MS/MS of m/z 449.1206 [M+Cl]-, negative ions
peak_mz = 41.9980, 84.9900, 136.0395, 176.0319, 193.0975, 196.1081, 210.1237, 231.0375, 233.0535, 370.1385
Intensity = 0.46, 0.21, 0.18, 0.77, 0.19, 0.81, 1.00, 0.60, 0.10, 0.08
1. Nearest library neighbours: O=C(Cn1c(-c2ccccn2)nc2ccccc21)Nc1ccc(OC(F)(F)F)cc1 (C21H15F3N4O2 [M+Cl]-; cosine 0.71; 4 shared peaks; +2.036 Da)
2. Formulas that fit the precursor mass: C18H21F3N4O4 (-0.7 ppm), C21H23FN4O2S (-3.3 ppm), C13H24F2N6O5S (+3.6 ppm), C21H20F6N2 (-4.5 ppm), C15H23ClN8O4 (-4.5 ppm); 87 CHNOPSFCl formulas within 5 ppm
3. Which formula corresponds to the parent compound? C18H21F3N4O4
4. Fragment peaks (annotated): 370.1385 C17H19F3N3O3-; 193.0975 C10H13N2O2-; 84.9900 CF3O-; 41.9980 CNO-
5. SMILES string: CCN1CCC2(CC1)NC(=O)N(CC(=O)Nc1ccc(OC(F)(F)F)cc1)C2=O
6. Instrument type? Orbitrap ID-X
7. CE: 60% (normalized)
